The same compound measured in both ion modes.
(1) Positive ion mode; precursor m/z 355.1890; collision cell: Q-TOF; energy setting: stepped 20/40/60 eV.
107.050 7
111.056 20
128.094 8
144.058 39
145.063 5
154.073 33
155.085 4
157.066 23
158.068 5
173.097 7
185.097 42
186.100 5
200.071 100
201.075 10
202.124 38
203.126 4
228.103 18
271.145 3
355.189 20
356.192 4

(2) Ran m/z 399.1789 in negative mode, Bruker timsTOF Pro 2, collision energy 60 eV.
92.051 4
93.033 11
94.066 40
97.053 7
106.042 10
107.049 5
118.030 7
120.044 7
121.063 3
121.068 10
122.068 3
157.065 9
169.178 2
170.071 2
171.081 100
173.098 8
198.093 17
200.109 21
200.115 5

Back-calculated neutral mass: 354.1817 from 355.1890 as [M+H]+, 354.1807 from 399.1789 as [M+HCOO]-.
Q: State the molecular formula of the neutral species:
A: C18H22N6O2
Q: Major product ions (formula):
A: from the [M+HCOO]- precursor, 200.109 C13H14NO-; 198.093 C13H12NO-; 171.081 C12H11O-; 94.066 C6H8N-; 93.033 C6H5O-
Q: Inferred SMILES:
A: Cn1nnnc1CCNC(=O)N1CCC2(C=Cc3ccccc3O2)CC1
